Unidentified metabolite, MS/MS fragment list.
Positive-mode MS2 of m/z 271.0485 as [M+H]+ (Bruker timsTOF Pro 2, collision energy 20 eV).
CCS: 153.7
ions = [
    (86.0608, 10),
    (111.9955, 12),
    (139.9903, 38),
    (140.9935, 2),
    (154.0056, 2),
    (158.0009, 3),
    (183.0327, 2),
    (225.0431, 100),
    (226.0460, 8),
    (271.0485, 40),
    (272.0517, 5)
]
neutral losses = CH2O2 (formic acid (or H2O + CO)) to 225.0431
formula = C11H11ClN2O4
rdbe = 7
smiles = O=C(O)C1CN(C(=O)c2ccc(Cl)cn2)CCO1
name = 4-(5-chloropyridine-2-carbonyl)morpholine-2-carboxylic acid
